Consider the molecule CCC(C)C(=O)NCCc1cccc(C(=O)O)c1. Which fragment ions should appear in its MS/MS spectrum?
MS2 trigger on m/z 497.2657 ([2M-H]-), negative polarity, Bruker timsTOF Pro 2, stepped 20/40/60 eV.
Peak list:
* productMz 248.130, height 1.00
* productMz 204.139, height 0.06
* productMz 100.077, height 0.15
* productMz 91.055, height 0.03
